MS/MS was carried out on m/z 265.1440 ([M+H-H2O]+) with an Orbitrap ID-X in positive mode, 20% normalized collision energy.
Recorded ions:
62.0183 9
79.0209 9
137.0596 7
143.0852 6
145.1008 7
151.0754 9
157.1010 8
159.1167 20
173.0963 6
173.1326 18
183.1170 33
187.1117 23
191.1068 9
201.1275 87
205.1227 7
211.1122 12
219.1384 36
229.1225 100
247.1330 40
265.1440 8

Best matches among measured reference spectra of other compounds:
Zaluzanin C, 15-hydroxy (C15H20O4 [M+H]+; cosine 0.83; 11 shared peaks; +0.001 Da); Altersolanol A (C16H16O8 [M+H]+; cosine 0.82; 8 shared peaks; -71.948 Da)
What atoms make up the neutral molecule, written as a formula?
C15H22O5
Which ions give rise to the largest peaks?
247.1330 C15H19O3+, 229.1225 C15H17O2+, 219.1384 C14H19O2+, 201.1275 C14H17O+, 183.1170 C14H15+
Connectivity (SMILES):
C=C1C(=O)OC2C1CCC(C)C(CCC(=O)O)C2(C)O
